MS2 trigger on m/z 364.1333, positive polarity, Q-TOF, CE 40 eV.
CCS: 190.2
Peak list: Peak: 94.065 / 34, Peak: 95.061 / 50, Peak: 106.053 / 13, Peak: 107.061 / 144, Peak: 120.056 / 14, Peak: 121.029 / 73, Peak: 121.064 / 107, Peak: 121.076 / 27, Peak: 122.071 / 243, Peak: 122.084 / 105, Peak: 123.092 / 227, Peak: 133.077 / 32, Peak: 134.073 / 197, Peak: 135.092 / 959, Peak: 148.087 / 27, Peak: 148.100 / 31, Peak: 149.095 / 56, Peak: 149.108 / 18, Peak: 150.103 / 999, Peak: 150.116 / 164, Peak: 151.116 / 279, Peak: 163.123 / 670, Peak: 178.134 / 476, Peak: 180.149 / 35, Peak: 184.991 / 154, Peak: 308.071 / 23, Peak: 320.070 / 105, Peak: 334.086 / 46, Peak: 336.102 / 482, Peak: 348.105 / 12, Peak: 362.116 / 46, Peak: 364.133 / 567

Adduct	[M+H]+
Formula	C17H21N3O4S
Smiles	CCN(CC)c1ccc(CNS(=O)(=O)c2cccc3c2OCO3)cn1
